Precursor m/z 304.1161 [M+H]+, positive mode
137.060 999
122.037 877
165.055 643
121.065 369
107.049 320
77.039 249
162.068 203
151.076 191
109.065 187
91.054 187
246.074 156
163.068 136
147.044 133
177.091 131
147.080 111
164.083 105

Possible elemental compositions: C9H14FN7O4 (-1.0 ppm), C14H16F3NO3 (+2.0 ppm), C11H18ClN5O3 (-3.3 ppm), C10H23FNO4PS (+6.2 ppm), C8H19ClFN5O4 (-7.0 ppm); 44 CHNOPSFCl formulas within 10 ppm
What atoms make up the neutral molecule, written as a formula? C14H16F3NO3
Give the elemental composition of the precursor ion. C14H17F3NO3+
Can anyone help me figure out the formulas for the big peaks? 165.055 C9H9O3+, 137.060 C8H9O2+, 122.037 C7H6O2+, 121.065 C8H9O+, 109.065 C7H9O+, 107.049 C7H7O+, 91.054 C7H7+, 77.039 C6H5+
Calculate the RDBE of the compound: 6
2D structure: C=CCN(CC(F)(F)F)C(=O)c1cc(OC)cc(OC)c1
MS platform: Bruker timsTOF Pro 2
Energy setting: 40 eV
CCS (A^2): 163.1
